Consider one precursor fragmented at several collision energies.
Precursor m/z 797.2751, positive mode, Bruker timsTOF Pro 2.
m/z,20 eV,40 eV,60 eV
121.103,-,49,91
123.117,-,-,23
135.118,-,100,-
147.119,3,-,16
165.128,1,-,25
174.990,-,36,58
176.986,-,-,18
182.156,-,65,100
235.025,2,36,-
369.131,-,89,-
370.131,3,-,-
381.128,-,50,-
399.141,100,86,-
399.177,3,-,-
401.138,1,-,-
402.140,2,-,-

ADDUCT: [2M+H]+
FRAGMENTS: 182.156 C11H20NO+, 165.128 C11H17O+, 135.118 C10H15+, 123.117 C9H15+
FORMULA: C18H26N2O4S2
SMILES: CS(=O)(=O)c1ccc(CNC(=O)N2CC3(CCC3)C2C2CCOCC2)s1
